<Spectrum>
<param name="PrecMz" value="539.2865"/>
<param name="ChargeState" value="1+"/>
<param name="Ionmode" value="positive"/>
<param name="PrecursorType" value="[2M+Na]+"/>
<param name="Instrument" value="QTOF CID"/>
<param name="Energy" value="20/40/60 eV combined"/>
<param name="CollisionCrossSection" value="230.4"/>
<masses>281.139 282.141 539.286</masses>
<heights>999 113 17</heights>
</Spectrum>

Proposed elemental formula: C14H18N4O
